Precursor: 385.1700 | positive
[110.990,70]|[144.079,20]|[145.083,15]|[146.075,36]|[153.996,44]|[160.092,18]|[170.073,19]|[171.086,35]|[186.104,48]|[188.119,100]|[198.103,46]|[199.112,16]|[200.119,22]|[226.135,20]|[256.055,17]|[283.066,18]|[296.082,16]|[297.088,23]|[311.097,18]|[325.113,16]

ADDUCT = [M+H]+
FORMULA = C20H24N4O2S
SMILES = NC(=O)c1ccc(C(=O)Nc2c(N3CCCC3)cccc2N2CCCC2)s1
INSTRUMENT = Bruker timsTOF Pro 2
COLLISION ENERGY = 60 eV
CCS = 193.0
